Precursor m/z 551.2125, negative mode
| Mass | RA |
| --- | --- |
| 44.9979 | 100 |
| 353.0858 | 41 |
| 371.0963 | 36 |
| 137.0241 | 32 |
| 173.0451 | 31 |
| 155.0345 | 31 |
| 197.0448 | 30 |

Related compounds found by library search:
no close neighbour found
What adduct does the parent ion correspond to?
[M+HCOO]-
exact_mass_neutral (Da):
506.2152
Possible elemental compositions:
C16H32F2N6O10 (-1.0 ppm), C26H34O10 (-1.8 ppm), C17H34ClF3N8O2S (-4.6 ppm); 157 CHNOPSFCl formulas within 5 ppm
What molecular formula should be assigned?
C26H34O10
Major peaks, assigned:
44.9979 CHO2-
Is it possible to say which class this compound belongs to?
Phenylpropanoids and polyketides > 2-arylbenzofuran flavonoids
Q: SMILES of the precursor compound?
COc1cc(C2Oc3c(OC)cc(CCCO)cc3C2CO)ccc1OC1OC(C)C(O)C(O)C1O
Common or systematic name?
Icariside E4
Occurrence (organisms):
Acer truncatum, Acer saccharum
Instrument:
Orbitrap ID-X
Which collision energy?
20% (normalized)
